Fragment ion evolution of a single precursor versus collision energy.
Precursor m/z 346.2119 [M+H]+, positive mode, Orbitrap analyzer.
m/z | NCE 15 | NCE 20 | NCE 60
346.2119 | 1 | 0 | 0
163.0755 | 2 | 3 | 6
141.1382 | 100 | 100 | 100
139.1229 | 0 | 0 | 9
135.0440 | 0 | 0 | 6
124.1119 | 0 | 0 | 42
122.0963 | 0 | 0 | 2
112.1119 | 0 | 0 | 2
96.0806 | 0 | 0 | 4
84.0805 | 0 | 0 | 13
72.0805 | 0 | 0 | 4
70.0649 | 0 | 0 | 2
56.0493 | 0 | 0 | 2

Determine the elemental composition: C19H27N3O3
Compound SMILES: CC1CN2CCCC2CN1C(=O)NCc1ccc2c(c1)OCCCO2
